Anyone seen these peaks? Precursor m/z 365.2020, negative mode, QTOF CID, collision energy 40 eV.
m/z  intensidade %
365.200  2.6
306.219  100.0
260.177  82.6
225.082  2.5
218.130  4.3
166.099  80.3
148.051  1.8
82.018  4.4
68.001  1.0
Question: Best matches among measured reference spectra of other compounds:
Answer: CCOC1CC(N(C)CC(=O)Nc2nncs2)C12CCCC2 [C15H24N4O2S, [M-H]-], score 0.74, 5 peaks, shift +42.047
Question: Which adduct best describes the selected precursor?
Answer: [M-H]-
Question: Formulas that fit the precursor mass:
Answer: C18H30N4O2S (+0.9 ppm), C15H28F6N2O (-3.6 ppm), C14H30N4O7 (-5.9 ppm), C20H28F2N2O2 (-7.1 ppm), C12H28FN8O2P (+9.8 ppm); 38 CHNOPSFCl formulas within 10 ppm
Question: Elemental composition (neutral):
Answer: C18H30N4O2S
Question: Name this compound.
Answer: 2-({3-ethoxyspiro[3.5]nonan-1-yl}(propyl)amino)-N-(1,3,4-thiadiazol-2-yl)acetamide
Question: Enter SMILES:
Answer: CCCN(CC(=O)Nc1nncs1)C1CC(OCC)C12CCCCC2
